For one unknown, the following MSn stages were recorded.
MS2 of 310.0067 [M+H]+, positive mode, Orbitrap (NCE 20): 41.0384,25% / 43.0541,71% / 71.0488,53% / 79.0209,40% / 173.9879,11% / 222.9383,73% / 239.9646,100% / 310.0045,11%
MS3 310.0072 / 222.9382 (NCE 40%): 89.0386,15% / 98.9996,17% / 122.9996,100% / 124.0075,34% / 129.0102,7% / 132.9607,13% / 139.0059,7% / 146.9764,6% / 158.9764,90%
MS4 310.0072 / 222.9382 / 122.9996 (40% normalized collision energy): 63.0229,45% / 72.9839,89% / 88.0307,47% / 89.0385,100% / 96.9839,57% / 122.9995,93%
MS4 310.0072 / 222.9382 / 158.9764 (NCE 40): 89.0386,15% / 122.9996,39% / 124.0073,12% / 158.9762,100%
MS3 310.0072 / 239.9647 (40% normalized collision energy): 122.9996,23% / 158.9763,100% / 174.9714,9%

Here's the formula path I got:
C11H14Cl2NO3S+, minus C4H9NO gives C7H5Cl2O2S+, minus ClHO2S gives C7H4Cl+
C11H14Cl2NO3S+, minus C4H9NO gives C7H5Cl2O2S+, minus O2S gives C7H5Cl2+
C11H14Cl2NO3S+, minus C4H6O gives C7H8Cl2NO2S+
Formula: C11H13Cl2NO3S
Structure, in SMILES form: C(C)(C)C(=O)NS(=O)(=O)c1c(Cl)ccc(C)c1Cl
